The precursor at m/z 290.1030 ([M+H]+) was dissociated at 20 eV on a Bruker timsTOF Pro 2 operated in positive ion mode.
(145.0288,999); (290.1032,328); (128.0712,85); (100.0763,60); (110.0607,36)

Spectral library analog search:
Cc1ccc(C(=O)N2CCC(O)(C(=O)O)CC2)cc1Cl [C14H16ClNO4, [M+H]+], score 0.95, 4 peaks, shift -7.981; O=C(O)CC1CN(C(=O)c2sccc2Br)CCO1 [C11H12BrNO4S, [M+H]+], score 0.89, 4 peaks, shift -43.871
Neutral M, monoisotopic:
289.0950
Formula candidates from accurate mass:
C12H16FNO6 (-1.5 ppm), C15H15NO5 (+2.4 ppm), C13H17F2NO2S (+3.2 ppm), C7H18Cl2FN7 (-9.5 ppm); 33 CHNOPSFCl formulas within 10 ppm
What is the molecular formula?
C15H15NO5
Exercise: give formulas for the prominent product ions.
145.0288 C9H5O2+; 128.0712 C6H10NO2+; 100.0763 C5H10NO+
Structure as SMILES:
O=C(c1coc2ccccc12)N1CCC(O)(C(=O)O)CC1
Record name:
1-(1-benzofuran-3-carbonyl)-4-hydroxypiperidine-4-carboxylic acid
